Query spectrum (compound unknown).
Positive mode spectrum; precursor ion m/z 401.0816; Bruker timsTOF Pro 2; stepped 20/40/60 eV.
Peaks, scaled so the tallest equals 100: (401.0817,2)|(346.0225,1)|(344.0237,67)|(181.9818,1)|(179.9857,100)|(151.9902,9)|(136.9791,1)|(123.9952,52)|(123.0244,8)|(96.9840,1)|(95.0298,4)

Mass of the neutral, [M+H]+ basis: 401.0816 - 1.0073 = 400.0743 Da
Mass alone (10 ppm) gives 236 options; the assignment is C19H14ClFN4O3, error +1.2 ppm, RDBE 14.
Peak-by-peak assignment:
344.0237 C16H8ClFN3O3+, loss of C3H7N
151.9902 C7H3ClNO+, loss of C12H12FN3O2
123.9952 C6H3ClN+, loss of C13H12FN3O3
95.0298 C6H4F+, loss of C13H11ClN4O3
Pieces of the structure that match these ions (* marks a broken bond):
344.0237 *C(=O)c1cc(NC(=O)c2noc(-c3cccc(F)c3)n2)ccc1Cl
123.9952 *Nc1ccc(Cl)c(*)c1
95.0298 *c1cccc(F)c1
Correct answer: O=C(Nc1ccc(Cl)c(C(=O)NC2CC2)c1)c1noc(-c2cccc(F)c2)n1 with formula C19H14ClFN4O3
